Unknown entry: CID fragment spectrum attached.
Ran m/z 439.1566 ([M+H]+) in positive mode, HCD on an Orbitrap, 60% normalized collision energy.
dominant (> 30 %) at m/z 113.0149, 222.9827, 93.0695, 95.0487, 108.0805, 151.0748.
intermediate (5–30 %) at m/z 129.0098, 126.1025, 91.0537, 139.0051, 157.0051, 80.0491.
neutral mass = 438.1492
precursor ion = C20H28ClN4O3S+
formula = C20H27ClN4O3S
rdbe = 9
smiles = N1(S(=O)(=O)c2cc(Cl)ccc2OC)C2CCC1CC(n1cc(C(C)(C)C)nn1)C2
